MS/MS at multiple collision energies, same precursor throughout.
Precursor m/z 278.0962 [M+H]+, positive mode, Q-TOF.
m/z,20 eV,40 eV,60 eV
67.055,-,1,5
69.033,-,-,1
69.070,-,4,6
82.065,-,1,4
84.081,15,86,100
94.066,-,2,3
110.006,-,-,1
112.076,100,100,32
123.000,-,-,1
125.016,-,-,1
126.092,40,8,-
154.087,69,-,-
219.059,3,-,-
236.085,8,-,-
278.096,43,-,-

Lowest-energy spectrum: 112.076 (C6H10NO+) on top. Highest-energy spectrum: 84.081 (C5H10N+) on top.
Fragments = 126.092 C7H12NO+; 112.076 C6H10NO+; 84.081 C5H10N+
Formula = C13H15N3O2S
Name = 1-{3-[3-(thiophen-3-yl)-1,2,4-oxadiazol-5-yl]piperidin-1-yl}ethan-1-one
Smiles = CC(=O)N1CCCC(c2nc(-c3ccsc3)no2)C1
